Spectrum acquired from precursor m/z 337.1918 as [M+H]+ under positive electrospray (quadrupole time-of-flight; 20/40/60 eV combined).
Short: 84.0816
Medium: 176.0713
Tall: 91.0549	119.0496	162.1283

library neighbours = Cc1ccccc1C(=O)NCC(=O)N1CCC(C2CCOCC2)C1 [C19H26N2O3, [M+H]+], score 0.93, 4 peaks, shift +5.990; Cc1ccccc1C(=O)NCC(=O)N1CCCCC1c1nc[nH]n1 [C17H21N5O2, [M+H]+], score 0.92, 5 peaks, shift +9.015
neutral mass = 336.1838
candidate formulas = C21H24N2O2 (+2.2 ppm), C11H22F2N8O2 (+3.4 ppm), C11H28N8S2 (-9.8 ppm); 32 CHNOPSFCl formulas within 10 ppm
formula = C21H24N2O2
smiles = N(CC(=O)N1CCC(c2ccccc2)CC1)C(=O)c1ccccc1C
